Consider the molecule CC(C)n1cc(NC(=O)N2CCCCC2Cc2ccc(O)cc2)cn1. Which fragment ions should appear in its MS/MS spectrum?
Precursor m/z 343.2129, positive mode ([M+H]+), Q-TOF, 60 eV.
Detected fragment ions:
+++ >30%: 110.0356 [C4H4N3O+],107.0497 [C7H7O+]
++ 5-30%: 82.0408 [C3H4N3+],133.0658 [C9H9O+]
+ <5%: 77.0395 [C6H5+],105.0707 [C8H9+],79.0553 [C6H7+]
